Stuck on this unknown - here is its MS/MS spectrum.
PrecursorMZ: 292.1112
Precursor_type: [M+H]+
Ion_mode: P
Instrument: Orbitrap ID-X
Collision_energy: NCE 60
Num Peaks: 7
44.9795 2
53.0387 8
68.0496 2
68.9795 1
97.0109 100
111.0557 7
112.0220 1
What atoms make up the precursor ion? C14H18N3O2S+. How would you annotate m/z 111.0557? C5H7N2O+. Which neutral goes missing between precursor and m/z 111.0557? C9H11NOS. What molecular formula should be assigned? C14H17N3O2S. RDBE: 8. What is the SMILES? COc1nccc(C(=O)N(Cc2cccs2)C(C)C)n1.
